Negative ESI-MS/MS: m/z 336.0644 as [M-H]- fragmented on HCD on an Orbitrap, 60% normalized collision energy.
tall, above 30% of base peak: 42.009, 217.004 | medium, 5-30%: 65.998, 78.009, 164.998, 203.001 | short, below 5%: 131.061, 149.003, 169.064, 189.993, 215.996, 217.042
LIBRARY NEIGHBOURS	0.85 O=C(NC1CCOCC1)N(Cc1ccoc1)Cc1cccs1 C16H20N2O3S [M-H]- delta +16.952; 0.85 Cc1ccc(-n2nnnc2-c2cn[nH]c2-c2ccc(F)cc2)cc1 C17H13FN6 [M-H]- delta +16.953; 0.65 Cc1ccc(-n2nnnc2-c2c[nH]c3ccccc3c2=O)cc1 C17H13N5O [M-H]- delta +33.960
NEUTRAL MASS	337.0730
FORMULA	C17H12ClN5O
RDBE	14
SMILES	Cc1ccc(-n2nnnc2C(C#N)C(=O)c2cccc(Cl)c2)cc1
